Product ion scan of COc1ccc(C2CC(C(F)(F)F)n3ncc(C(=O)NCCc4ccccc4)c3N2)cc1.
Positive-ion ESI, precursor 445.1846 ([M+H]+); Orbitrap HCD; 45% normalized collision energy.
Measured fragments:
strong (>30%): 215.0682 228.0772
medium (5-30%): 105.0698 349.1667
weak (<5%): 180.0387 195.0618 246.0875 324.0955
